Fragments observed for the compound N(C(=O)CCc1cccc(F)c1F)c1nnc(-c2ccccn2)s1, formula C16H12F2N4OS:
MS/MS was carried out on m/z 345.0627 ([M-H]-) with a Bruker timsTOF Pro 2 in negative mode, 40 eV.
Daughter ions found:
strong (>30%): 189.047 209.053
medium (5-30%): 161.052 162.036 169.040 177.023
Collision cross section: 181.1
